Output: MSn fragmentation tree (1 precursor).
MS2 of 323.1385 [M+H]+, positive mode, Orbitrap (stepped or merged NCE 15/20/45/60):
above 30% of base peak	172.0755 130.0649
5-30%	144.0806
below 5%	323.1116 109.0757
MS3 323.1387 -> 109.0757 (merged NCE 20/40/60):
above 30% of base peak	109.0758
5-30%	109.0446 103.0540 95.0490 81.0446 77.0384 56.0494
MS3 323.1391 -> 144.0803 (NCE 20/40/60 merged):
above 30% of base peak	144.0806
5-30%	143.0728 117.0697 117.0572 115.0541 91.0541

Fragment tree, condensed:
C19H19N2O3+ -(C9H9NO3)-> C10H10N+
Question: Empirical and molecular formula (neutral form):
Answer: C19H18N2O3
Question: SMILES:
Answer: COC(=O)c1cccc(NC(=O)CCc2cccc3[nH]ccc23)c1
Question: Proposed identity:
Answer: METHYL 3-[3-(1H-INDOL-4-YL)PROPANAMIDO]BENZOATE
